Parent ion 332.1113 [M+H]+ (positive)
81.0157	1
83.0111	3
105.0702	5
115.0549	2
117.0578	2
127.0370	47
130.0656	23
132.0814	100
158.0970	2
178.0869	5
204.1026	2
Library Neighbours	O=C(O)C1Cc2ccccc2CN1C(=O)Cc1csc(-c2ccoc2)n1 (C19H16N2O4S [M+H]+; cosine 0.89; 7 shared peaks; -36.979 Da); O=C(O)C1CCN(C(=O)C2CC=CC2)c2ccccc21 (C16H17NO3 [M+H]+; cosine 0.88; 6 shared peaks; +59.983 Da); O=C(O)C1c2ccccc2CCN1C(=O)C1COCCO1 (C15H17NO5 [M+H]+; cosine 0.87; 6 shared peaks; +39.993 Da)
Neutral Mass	331.1031
Formula	C15H16F3NO4
Smiles	CC(OCC(F)(F)F)C(=O)N1Cc2ccccc2CC1C(=O)O
Instrument	Bruker timsTOF Pro 2
Collision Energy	40 eV
Ccs	166.6
